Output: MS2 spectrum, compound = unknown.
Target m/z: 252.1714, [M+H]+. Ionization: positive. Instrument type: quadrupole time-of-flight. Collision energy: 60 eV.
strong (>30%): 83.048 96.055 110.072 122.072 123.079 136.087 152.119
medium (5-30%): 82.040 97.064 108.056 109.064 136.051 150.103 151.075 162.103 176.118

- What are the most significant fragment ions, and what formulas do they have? 136.087 C7H10N3+, 122.072 C6H8N3+, 110.072 C5H8N3+, 96.055 C4H6N3+, 83.048 C5H7O+
- The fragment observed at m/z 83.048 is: C5H7O+
- Which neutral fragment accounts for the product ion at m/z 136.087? C6H12O2
- What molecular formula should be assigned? C13H21N3O2
- Sum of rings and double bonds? 5
- Connectivity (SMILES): COC1(c2nnc3n2CC(C)(C)CC3)CCOC1
